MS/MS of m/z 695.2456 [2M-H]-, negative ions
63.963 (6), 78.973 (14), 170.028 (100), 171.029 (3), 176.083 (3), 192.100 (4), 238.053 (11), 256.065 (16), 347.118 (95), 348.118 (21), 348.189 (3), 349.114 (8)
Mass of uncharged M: 348.1256. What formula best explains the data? C16H20N4O3S. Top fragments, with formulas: 347.118 C16H19N4O3S-; 176.083 C9H10N3O-; 170.028 C7H8NO2S-; 78.973 HNO2S-; 63.963 O2S-. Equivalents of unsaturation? 9. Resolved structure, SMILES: CN1C(=O)CC(NS(=O)(=O)Cc2ccccc2)C1c1ccnn1C. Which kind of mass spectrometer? Bruker timsTOF Pro 2. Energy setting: 60 eV. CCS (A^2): 242.8.
